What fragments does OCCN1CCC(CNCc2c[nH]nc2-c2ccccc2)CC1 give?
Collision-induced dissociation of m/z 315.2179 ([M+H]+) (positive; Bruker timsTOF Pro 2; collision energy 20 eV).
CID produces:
# major (above 30% of base peak)
142.123 [C8H16NO+] / 157.077 [C10H9N2+] / 159.150 [C8H19N2O+] / 315.218 [C18H27N4O+]
Ion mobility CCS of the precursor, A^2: 171.2
